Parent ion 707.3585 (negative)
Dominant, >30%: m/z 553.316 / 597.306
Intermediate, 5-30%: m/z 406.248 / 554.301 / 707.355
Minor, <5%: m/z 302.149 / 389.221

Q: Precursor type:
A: [M+Cl]-
Q: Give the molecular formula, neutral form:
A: C39H52N4O6
Q: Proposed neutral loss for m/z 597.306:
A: C4H11ClO
Q: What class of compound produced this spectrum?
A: Peptidomimetics / Hybrid peptides
Q: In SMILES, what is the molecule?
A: CC(C)CC(NC(=O)C(Cc1ccccc1)CC(O)C(Cc1ccccc1)NC(=O)OC(C)(C)C)C(=O)NC(Cc1ccccc1)C(N)=O
Q: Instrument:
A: Orbitrap ID-X
Q: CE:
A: NCE 20
